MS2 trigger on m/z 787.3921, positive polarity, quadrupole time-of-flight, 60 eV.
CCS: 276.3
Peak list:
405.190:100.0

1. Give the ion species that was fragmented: [2M+Na]+
2. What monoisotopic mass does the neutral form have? 382.2005
3. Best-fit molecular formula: C21H26N4O3
